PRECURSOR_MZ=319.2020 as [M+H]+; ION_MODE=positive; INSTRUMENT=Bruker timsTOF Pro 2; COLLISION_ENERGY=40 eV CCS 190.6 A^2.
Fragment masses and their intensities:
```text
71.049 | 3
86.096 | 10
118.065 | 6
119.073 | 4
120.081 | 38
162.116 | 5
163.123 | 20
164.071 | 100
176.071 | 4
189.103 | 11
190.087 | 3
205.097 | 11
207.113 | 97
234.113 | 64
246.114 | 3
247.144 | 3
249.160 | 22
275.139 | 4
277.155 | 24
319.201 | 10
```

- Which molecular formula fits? C18H26N2O3
- SMILES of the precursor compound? CC(C)N1CCN(c2ccc(C(=O)OC3CCOC3)cc2)CC1
